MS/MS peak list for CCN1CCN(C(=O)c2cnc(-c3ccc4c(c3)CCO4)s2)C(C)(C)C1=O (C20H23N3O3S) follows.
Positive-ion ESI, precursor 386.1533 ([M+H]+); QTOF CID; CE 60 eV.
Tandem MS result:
strong (>30%): 145.053 202.033 204.049
medium (5-30%): 84.081 113.072 140.108 155.119 163.022 176.030 189.025 230.028
weak (<5%): 82.065 85.040 117.058 127.123 158.061 176.053 248.038 259.054 273.070
CCS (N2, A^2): 200.8
